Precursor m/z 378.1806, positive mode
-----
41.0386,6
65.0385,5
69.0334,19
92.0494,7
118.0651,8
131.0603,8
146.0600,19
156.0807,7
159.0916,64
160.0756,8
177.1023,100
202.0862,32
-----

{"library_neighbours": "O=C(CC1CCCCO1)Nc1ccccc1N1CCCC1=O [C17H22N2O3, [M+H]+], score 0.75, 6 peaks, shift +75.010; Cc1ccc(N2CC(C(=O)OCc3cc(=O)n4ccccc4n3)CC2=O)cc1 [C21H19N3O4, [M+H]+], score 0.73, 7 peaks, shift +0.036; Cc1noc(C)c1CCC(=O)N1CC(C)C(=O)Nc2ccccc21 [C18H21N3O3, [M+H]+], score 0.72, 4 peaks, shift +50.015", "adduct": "[M+H]+", "formula": "C22H23N3O3", "fragments": "202.0862 C12H12NO2+, 177.1023 C10H13N2O+, 160.0756 C10H10NO+, 159.0916 C10H11N2+, 146.0600 C9H8NO+, 131.0603 C8H7N2+, 118.0651 C8H8N+, 69.0334 C4H5O+", "smiles": "O=C1Cc2cc(CCCC(=O)Nc3ccccc3N3CCCC3=O)ccc2N1", "instrument": "Orbitrap ID-X, MSn scans merged into one pseudo-MS2", "collision_energy": "merged NCE 15/20/40/60"}
